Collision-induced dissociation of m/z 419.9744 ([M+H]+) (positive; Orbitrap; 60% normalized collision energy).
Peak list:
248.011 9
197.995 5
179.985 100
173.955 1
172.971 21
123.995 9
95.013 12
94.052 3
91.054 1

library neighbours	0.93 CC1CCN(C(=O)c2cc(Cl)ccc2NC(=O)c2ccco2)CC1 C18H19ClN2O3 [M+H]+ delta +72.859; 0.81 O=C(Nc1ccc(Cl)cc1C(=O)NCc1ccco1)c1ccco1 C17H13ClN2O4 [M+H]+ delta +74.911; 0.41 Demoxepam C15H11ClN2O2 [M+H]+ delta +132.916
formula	C17H11BrClN3O3
smiles	O=C(Nc1ccc(Cl)cc1C(=O)Nc1ccc(Br)cn1)c1ccco1
name	N-(2-{[(5-bromo-2-pyridinyl)amino]carbonyl}-4-chlorophenyl)-2-furamide
